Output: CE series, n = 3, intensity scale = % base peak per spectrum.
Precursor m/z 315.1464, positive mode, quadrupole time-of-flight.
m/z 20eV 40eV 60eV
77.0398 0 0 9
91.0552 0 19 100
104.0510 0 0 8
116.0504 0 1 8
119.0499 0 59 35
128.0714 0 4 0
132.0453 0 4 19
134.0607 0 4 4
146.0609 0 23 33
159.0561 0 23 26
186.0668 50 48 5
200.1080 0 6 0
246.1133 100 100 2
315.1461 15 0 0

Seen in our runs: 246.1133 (C14H16NO3+) tops the low-energy scan, 91.0552 (C7H7+) tops the high-energy scan.
Q: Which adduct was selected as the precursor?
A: [M+H]+
Q: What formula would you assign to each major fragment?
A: 246.1133 C14H16NO3+; 186.0668 C10H8N3O+; 146.0609 C9H8NO+; 132.0453 C8H6NO+; 119.0499 C8H7O+; 91.0552 C7H7+
Q: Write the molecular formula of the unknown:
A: C16H18N4O3
Q: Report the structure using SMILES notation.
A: C(=O)(c1ccccc1Cn1cncn1)N1CCCC(C(=O)O)C1
Q: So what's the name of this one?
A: 1-{2-[(1H-1,2,4-triazol-1-yl)methyl]benzoyl}piperidine-3-carboxylic acid
